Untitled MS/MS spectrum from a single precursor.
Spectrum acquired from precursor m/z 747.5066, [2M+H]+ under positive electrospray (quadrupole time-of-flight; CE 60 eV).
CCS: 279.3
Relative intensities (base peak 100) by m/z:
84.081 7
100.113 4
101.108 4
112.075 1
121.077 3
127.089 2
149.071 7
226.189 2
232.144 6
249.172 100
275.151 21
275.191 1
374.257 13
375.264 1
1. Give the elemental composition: C20H31N5O2
2. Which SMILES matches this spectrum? O=C(NC1CCCCC1)NC1CCN(C(=O)C2CCc3[nH]ncc3C2)CC1
